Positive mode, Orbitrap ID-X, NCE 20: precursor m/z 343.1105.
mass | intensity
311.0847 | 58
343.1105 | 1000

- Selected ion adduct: [M+H]+
- Candidate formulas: C15H22ClF3OS (+0.1 ppm), C21H14F4 (+0.2 ppm), C16H20F2N2S2 (-1.1 ppm), C18H18N2O3S (-1.7 ppm), C9H20FN6O3PS (-2.0 ppm); 46 CHNOPSFCl formulas within 5 ppm
- Anyone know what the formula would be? C18H18N2O3S
- Precursor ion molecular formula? C18H19N2O3S+
- MS2 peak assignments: 311.0847 C17H15N2O2S+
- Putative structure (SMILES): COC(=O)c1sc2nc3c(c(-c4ccc(C)o4)c2c1N)CCCC3
